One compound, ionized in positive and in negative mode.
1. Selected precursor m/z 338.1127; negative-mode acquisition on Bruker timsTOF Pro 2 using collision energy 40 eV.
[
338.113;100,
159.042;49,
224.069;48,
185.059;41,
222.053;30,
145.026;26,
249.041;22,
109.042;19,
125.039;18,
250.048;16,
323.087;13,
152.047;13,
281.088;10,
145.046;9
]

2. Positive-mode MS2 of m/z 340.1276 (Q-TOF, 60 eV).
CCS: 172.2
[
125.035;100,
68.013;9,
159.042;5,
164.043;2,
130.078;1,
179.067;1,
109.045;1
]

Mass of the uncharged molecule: 339.1200 from 338.1127 as [M-H]-; 339.1203 from 340.1276 as [M+H]+.
1. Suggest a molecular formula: C16H16F3N3O2
2. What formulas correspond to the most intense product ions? from the [M+H]+ precursor, 159.042 C8H6F3+, 125.035 C5H5N2O2+, 68.013 C3H2NO+
3. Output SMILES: Cn1nc(C(=O)N2CC(Cc3cccc(C(F)(F)F)c3)C2)cc1O
